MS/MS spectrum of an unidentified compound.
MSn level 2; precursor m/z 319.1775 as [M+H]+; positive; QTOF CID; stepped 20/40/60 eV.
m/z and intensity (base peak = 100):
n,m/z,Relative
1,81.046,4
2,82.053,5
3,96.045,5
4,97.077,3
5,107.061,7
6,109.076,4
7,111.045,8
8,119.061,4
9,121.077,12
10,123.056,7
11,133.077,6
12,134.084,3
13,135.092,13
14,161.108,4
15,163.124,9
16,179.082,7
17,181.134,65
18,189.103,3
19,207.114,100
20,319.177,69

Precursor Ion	C16H23N4O3+
Fragments	207.114 C11H15N2O2+; 181.134 C10H17N2O+; 163.124 C10H15N2+; 135.092 C8H11N2+; 123.056 C6H7N2O+; 121.077 C7H9N2+; 111.045 C6H7O2+; 107.061 C6H7N2+
Formula	C16H22N4O3
Groups	amide; imidazole
Smiles	CCn1ccnc1C1OCCCC1C(=O)NCc1ncoc1C
